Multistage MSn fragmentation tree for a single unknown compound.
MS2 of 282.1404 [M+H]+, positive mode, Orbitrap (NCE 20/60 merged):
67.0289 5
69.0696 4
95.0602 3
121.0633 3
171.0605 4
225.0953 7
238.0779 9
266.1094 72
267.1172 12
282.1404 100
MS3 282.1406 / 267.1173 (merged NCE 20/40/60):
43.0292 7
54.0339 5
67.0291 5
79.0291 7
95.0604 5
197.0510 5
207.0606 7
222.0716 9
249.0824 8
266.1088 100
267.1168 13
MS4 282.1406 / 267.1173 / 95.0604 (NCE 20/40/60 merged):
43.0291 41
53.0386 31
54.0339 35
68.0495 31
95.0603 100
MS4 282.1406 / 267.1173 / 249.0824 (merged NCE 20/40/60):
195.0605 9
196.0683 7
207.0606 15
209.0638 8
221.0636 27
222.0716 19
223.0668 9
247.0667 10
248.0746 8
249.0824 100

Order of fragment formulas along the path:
C17H17FN3+, minus CH3 gives C16H14FN3+, minus H4N gives C16H10FN2+
Question: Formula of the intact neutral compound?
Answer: C17H16FN3
Question: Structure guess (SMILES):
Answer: CC(C)c1cc(-c2ccc(F)c3ccccc23)nc(N)n1
